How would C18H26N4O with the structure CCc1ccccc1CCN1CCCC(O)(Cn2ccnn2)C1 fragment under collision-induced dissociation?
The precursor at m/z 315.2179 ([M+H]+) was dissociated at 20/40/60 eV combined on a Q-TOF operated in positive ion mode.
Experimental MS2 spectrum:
large, 30-100%: 105.0702 [C8H9+] 133.1019 [C10H13+] 315.2185 [C18H27N4O+]. medium, 5-30%: 77.0388 [C6H5+] 79.0544 [C6H7+] 91.0543 [C7H7+] 103.0546 [C8H7+] 110.0968 [C7H12N+] 128.1078 [C7H14NO+] 131.0861 [C10H11+] 228.1753 [C16H22N+] 230.1906 [C16H24N+] 246.1857 [C16H24NO+]. small, 0-5%: 96.0808 [C6H10N+] 117.0705 [C9H9+] 287.2116.
